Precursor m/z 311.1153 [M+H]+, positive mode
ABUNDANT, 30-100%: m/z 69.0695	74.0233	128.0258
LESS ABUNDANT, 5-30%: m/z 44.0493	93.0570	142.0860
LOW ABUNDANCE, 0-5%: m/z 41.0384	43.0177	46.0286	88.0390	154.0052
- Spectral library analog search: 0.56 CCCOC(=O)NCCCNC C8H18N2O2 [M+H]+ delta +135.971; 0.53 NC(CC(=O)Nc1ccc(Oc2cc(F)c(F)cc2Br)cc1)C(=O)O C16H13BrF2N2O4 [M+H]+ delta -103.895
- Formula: C15H19ClN2O3
- Assign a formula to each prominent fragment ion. 142.0860 C7H12NO2+; 128.0258 C6H7ClN+; 93.0570 C6H7N+; 74.0233 C2H4NO2+; 69.0695 C5H9+; 46.0286 CH4NO+; 44.0493 C2H6N+; 43.0177 C2H3O+
- Structural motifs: carboxylic acid; amide; secondary amine; benzene ring; aryl chloride
- Suggested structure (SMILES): C1CCC(NC(CC(=O)Nc2cccc(Cl)c2)C(=O)O)C1
- Instrument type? Orbitrap ID-X
- Energy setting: 60% (normalized)
